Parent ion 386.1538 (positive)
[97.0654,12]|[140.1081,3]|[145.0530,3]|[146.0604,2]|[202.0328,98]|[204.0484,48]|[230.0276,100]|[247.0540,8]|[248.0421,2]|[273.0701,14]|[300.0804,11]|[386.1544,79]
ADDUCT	[M+H]+
FORMULA	C20H23N3O3S
FRAGMENTS	273.0701 C14H13N2O2S+; 230.0276 C12H8NO2S+; 204.0484 C11H10NOS+; 202.0328 C11H8NOS+; 97.0654 C6H9O+
SMILES	CCCC1(C)C(=O)NCCN1C(=O)c1cnc(-c2ccc3c(c2)CCO3)s1
NAME	4-[2-(2,3-dihydro-1-benzofuran-5-yl)-1,3-thiazole-5-carbonyl]-3-methyl-3-propylpiperazin-2-one
INSTRUMENT	Bruker timsTOF Pro 2
COLLISION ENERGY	40 eV
CCS	200.0
